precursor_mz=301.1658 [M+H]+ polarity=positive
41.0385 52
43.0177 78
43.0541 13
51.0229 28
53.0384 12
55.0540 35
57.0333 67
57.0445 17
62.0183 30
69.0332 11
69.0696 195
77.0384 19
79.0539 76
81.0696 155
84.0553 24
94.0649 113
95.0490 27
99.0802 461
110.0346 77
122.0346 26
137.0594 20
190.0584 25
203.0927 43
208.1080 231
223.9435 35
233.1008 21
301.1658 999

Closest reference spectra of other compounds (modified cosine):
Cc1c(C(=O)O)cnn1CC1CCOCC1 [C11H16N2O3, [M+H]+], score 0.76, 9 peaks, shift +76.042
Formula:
C16H20N4O2
Formula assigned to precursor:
C16H21N4O2+
What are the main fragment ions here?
208.1080 C10H14N3O2+; 99.0802 C6H11O+; 69.0696 C5H9+
Mass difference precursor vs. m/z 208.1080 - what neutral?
C6H7N
Give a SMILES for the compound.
O=C(Nc1ccccc1)Nc1cnn(CC2CCOCC2)c1
MS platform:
Orbitrap ID-X, MSn scans merged into one pseudo-MS2
CE:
stepped or merged NCE 15/20/30/40/60
